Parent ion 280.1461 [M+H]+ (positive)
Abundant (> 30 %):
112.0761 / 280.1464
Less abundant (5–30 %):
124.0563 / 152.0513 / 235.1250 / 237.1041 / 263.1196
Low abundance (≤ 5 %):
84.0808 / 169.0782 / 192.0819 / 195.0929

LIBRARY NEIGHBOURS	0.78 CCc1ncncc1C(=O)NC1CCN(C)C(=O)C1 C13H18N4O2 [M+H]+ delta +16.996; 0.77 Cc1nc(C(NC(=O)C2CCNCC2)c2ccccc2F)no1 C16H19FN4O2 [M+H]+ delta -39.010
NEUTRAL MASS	279.1383
FORMULA	C14H18FN3O2
FRAGMENTS	263.1196 C14H16FN2O2+, 237.1041 C12H14FN2O2+, 235.1250 C13H16FN2O+, 195.0929 C10H12FN2O+, 152.0513 C8H7FNO+, 124.0563 C7H7FN+, 112.0761 C6H10NO+
NAME	2-(4-fluorophenyl)-2-[(2-methylpyrrolidin-3-yl)formamido]acetamide
SMILES	CC1NCCC1C(=O)NC(C(N)=O)c1ccc(F)cc1
INSTRUMENT	Bruker timsTOF Pro 2
COLLISION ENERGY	20 eV
CCS	167.4
